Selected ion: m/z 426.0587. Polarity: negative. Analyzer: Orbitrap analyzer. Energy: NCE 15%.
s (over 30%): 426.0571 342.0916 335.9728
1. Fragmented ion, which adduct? [M+Cl]-
2. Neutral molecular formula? C18H22BrN3O2
